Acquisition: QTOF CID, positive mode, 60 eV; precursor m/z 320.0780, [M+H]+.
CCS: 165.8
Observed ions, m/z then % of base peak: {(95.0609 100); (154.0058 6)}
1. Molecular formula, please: C13H13ClF3N3O
2. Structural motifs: aniline nitrogen; benzene ring; imidazole; trifluoromethyl; aryl chloride
3. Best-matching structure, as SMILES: Cn1ccnc1CNc1ccc(Cl)cc1OCC(F)(F)F
